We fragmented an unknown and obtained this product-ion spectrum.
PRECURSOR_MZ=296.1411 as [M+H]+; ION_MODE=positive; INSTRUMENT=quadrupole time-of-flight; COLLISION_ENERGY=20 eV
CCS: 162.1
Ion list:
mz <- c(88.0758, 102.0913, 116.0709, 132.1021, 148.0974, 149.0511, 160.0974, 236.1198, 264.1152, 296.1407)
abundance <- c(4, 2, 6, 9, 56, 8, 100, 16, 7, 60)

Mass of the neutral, [M+H]+ basis: 296.1411 - 1.0073 = 295.1338 Da
Formula: C14H18FN3O3, +2.0 ppm, RDBE 7 (one of 22 candidates at 10 ppm).
Which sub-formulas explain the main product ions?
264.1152 C13H15FN3O2+, loss of methanol (CH4O)
236.1198 C12H15FN3O+, loss of C2H4O2
160.0974 C7H14NO3+, loss of C7H5FN2
149.0511 C8H6FN2+, loss of C6H13NO3
148.0974 C6H14NO3+, loss of C8H5FN2
132.1021 C6H14NO2+, loss of C8H5FN2O
116.0709 C5H10NO2+, loss of C9H9FN2O
Result: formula C14H18FN3O3, SMILES COCCN(CC(=O)OC)Cc1nc2c(F)cccc2[nH]1
Heads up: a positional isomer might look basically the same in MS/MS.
